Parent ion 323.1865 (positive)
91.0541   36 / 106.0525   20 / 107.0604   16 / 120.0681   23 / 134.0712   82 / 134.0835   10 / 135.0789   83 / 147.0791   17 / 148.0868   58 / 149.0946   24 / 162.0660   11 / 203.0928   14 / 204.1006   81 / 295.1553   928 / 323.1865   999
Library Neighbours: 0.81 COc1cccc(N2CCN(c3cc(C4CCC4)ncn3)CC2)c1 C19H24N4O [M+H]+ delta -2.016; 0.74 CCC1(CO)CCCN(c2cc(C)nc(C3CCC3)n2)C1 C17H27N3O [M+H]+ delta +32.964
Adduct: [M+H]+
Formula: C19H22N4O
Rdbe: 11
Smiles: n1cnc(N2CCN(Cc3ccccc3)C(=O)C2)cc1C1CCC1
Name: 1-Benzyl-4-(6-cyclobutylpyrimidin-4-yl)piperazin-2-one
Instrument: Orbitrap ID-X
Collision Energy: NCE 20/45/60 merged
